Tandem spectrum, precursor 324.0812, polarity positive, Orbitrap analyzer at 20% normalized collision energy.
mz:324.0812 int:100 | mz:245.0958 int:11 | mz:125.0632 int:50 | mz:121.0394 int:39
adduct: [M+H]+
neutral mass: 323.0740
formula: C14H14FN3O3S
groups: amide; aniline nitrogen; sulfonamide; benzene ring; pyridine; aryl fluoride
smiles: CS(=O)(=O)N(CC(=O)Nc1cccnc1)c1cccc(F)c1
